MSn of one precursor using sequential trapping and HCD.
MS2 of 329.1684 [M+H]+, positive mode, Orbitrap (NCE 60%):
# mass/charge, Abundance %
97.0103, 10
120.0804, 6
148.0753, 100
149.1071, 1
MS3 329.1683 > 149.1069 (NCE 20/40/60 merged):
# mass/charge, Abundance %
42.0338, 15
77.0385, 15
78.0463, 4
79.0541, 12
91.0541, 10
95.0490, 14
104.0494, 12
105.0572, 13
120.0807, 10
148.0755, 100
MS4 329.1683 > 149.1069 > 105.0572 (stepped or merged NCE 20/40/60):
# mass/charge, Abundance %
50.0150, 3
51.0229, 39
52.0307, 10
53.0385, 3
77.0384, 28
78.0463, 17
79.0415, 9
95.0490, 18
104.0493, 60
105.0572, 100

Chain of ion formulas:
C19H25N2OS+ -(C10H12OS)-> C9H13N2+ -(C2H6N)-> C7H7N+
Formula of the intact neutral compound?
C19H24N2OS
Propose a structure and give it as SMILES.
C1CCCC1(CNC(=O)c1ccc(N(C)C)cc1)c1cccs1
